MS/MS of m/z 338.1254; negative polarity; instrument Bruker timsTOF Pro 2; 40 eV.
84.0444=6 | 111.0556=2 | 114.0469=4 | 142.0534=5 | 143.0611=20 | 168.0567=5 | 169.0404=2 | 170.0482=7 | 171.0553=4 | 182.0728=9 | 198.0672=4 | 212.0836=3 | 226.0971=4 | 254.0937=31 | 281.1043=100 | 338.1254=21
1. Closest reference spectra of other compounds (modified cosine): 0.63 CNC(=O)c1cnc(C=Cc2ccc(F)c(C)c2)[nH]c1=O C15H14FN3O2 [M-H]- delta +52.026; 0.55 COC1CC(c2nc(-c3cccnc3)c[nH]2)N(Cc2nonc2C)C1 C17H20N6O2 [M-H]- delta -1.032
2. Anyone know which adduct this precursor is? [M-H]-
3. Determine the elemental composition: C17H17N5O3
4. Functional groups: amide, benzene ring, morpholine, pyrazole
5. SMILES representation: Cc1nnc(C2CN(C(=O)c3c[nH]nc3-c3ccccc3)CCO2)o1
